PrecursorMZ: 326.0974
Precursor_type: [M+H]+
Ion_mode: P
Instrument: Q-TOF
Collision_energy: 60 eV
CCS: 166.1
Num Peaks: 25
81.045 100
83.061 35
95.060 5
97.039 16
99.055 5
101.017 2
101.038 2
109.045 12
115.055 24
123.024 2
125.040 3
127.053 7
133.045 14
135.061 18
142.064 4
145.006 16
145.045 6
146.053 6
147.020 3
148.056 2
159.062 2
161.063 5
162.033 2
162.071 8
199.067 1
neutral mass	325.0896
precursor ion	C14H17FN3O3S+
fragments	162.071 C10H9FN+; 145.006 C4H5N2O2S+; 135.061 C9H8F+; 133.045 C9H6F+; 115.055 C9H7+; 109.045 C7H6F+; 83.061 C4H7N2+; 81.045 C4H5N2+
diagnostic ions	109.045 = fluorobenzyl
formula	C14H16FN3O3S
rdbe	8
groups	alcohol, sulfonamide, benzene ring, pyrrolidine, pyrazole, aryl fluoride
smiles	Cn1nccc1S(=O)(=O)N1CC(O)CC1c1ccc(F)cc1
name	5-(4-fluorophenyl)-1-[(1-methyl-1H-pyrazol-5-yl)sulfonyl]pyrrolidin-3-ol
